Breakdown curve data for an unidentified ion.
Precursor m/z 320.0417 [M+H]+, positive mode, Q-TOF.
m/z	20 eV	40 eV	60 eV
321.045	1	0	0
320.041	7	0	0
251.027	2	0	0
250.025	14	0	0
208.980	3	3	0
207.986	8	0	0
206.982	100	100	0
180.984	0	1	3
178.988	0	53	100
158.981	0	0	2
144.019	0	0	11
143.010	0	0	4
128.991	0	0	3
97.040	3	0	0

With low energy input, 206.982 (C8H3ClF3O+) is the prominent product ion; with high energy input, 178.988 (C7H3ClF3+) is.
{"fragments": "250.025 C10H8ClF3NO+; 206.982 C8H3ClF3O+; 178.988 C7H3ClF3+", "formula": "C12H9ClF3N3O2", "smiles": "CC(NC(=O)c1cc(Cl)cc(C(F)(F)F)c1)c1ncon1"}
